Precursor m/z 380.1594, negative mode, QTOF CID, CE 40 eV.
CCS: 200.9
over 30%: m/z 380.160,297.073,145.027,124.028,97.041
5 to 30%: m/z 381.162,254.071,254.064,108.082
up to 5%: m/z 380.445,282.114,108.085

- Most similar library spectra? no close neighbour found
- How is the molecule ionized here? [M-H]-
- Monoisotopic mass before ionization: 381.1664
- Proposed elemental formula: C19H22F3N3O2
- Precursor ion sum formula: C19H21F3N3O2-
- Tentative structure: Cn1nc(C(=O)NC(c2cccc(C(F)(F)F)c2)C2CCCCC2)cc1O
